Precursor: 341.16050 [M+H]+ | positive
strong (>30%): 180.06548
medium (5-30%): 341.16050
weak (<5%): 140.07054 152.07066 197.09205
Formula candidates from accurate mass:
C15H24ClF3N2O (+0.9 ppm), C18H20N4O3 (-0.9 ppm), C10H22ClFN8O2 (-1.8 ppm), C13H20F4N4O2 (+2.9 ppm), C15H26F2O4S (+3.6 ppm); 26 CHNOPSFCl formulas within 5 ppm
Which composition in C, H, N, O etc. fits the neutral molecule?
C18H20N4O3
Annotate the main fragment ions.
180.06548 C9H10NO3+
Compound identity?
EiM08-43218
Structure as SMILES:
COc1cn(CC(=O)NCCc2nc3ccccc3[nH]2)c(C)cc1=O
MS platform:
Orbitrap ID-X
Energy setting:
NCE 20
